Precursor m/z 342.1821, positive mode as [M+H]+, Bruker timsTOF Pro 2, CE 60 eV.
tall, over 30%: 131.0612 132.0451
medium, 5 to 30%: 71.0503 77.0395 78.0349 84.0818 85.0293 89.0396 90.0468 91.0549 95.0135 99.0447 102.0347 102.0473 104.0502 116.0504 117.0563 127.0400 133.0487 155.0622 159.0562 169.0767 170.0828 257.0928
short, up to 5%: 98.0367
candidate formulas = C19H23N3O3 (+2.6 ppm), C15H27F3NO2P (+4.9 ppm), C14H29FNO5P (-5.6 ppm), C14H21F2N7O (-8.0 ppm), C16H24F5NO (-8.7 ppm); 41 CHNOPSFCl formulas within 10 ppm
formula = C19H23N3O3
rdbe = 10
smiles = COC(=O)C1CC1c1nc(-c2cccc(CN3CCCCC3)c2)no1
